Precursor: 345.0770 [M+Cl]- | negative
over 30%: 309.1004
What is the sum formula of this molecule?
C11H17F3N4OS
Which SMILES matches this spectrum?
CC1(C)CN(CCNc2nc(C(F)(F)F)ns2)CCO1
MS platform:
Orbitrap ID-X
Which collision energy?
20% (normalized)
